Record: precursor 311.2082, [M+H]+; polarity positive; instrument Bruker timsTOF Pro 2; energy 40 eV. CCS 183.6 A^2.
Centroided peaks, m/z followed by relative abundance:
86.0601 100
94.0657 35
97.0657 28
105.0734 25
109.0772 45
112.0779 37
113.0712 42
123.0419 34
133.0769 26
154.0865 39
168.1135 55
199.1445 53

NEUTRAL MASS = 310.2005
PRECURSOR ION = C15H27N4O3+
FORMULA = C15H26N4O3
GROUPS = amide; tertiary amine
SMILES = CC(C)c1noc(C(NC(=O)CN(C)C)C2CCOCC2)n1
